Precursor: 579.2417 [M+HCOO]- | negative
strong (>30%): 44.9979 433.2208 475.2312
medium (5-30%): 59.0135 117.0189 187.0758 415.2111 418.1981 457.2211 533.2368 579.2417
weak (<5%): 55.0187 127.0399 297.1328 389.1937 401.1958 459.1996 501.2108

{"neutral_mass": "534.2465", "formula": "C28H38O10", "rdbe": "10", "smiles": "C=C1CC2C3(C)C(O)CC(=O)C(C)(C)C3C(O)C(OC(C)=O)C2(C)C2C(=O)OC(C)(C(=O)OC)C(=O)C12C", "instrument": "Orbitrap ID-X", "collision_energy": "stepped or merged NCE 15/20/60"}
